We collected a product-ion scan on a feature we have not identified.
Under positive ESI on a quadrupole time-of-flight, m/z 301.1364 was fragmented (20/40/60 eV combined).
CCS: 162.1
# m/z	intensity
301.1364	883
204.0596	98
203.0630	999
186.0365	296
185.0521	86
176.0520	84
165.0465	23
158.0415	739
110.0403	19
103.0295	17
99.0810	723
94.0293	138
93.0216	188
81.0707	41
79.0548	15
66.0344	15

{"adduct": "[M+H]+", "formula": "C14H18F2N2O3", "smiles": "CC1(NC(=O)c2cccc(OCC(F)F)n2)CCCOC1"}
